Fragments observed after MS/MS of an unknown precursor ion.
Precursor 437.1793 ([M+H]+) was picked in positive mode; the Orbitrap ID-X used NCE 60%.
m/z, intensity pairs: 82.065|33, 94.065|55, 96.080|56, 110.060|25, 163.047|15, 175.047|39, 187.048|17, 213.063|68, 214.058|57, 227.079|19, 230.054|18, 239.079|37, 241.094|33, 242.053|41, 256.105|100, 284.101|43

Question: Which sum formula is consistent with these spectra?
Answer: C21H23F3N4O3
Question: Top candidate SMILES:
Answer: COc1cccc(NC(=O)N2CCC3CN(c4ccc(C(F)(F)F)cn4)CC32)c1OC
